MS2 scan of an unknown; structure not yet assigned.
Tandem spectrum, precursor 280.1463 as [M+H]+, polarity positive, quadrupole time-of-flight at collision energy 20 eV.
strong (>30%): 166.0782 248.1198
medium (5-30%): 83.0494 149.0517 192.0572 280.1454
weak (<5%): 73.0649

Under [M+H]+, neutral M equals 280.1463 - 1.0073 = 279.1390 Da.
Mass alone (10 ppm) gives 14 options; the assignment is C14H18FN3O2, error +2.6 ppm, RDBE 7.
Explaining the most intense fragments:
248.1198 C13H15FN3O+, loss of methanol (CH4O)
192.0572 C9H7FN3O+, loss of C5H12O
166.0782 C8H9FN3+, loss of C6H10O2
149.0517 C8H6FN2+, loss of C6H13NO2
83.0494 C5H7O+, loss of C9H12FN3O
Fragment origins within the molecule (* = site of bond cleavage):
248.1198 *C(C)(C)CC(=O)NCc1nc2c(F)cccc2[nH]1
192.0572 *C(=O)NCc1nc2c(F)cccc2[nH]1
166.0782 *NCc1nc2c(F)cccc2[nH]1
149.0517 *Cc1nc2c(F)cccc2[nH]1
It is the C14H18FN3O2 compound drawn as COC(C)(C)CC(=O)NCc1nc2c(F)cccc2[nH]1.
